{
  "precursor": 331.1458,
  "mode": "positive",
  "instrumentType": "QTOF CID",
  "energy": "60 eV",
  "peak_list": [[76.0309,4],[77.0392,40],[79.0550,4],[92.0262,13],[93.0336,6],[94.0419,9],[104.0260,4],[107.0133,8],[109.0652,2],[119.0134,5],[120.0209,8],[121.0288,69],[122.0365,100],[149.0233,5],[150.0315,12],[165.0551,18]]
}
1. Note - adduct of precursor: [M+H]+
2. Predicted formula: C18H19FN2O3
3. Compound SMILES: c1ccc(OC)c(OC)c1C(=O)Nc1ccc(F)cc1NC1CC1
4. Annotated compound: N-[2-(cyclopropylamino)-4-fluorophenyl]-2,3-dimethoxybenzamide
